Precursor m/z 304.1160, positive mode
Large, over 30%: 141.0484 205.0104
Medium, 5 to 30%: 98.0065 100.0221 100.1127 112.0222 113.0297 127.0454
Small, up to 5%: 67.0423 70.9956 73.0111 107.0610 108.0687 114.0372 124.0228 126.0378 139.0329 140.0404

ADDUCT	[M+H]+
FORMULA	C12H21N3O2S2
FRAGMENTS	205.0104 C6H9N2O2S2+; 141.0484 C6H9N2S+; 100.1127 C6H14N+
SMILES	Cc1nc(C)c(CNS(=O)(=O)N2CCC(C)CC2)s1
NAME	N-[(2,4-dimethyl-1,3-thiazol-5-yl)methyl]-4-methylpiperidine-1-sulfonamide
INSTRUMENT	Bruker timsTOF Pro 2
COLLISION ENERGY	40 eV
CCS	171.8
